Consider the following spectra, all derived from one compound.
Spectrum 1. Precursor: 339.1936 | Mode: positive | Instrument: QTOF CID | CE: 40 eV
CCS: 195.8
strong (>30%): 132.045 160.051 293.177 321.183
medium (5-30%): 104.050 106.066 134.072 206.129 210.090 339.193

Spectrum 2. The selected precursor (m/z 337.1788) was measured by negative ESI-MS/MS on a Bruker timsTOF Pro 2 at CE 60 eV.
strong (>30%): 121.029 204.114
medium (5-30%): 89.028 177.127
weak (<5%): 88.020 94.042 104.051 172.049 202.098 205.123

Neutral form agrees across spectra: 338.1863 from 339.1936 as [M+H]+; 338.1861 from 337.1788 as [M-H]-.
{"formula": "C18H22N6O", "fragments": "from the [M+H]+ precursor, 321.183 C18H21N6+; 160.051 C8H6N3O+; 134.072 C7H8N3+; 106.066 C7H8N+; 104.050 C7H6N+", "smiles": "Cn1nnc2ccc(C(=O)Nc3cc(CC4CCCCC4)n[nH]3)cc21"}
